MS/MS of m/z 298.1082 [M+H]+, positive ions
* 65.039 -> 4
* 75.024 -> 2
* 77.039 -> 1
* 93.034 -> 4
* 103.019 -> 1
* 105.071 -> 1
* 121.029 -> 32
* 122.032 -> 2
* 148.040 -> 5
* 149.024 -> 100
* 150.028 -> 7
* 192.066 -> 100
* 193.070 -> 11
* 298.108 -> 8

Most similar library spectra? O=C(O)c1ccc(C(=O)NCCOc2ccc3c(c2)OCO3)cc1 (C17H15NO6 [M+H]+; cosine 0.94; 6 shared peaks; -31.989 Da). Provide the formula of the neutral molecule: C17H15NO4. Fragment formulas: 192.066 C10H10NO3+; 149.024 C8H5O3+; 148.040 C8H6NO2+; 121.029 C7H5O2+; 93.034 C6H5O+. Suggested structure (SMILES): O=C(O)c1cccc(C(=O)N2CCOc3ccccc3C2)c1. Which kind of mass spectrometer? Bruker timsTOF Pro 2. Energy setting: 20/40/60 eV combined. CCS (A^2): 167.5.
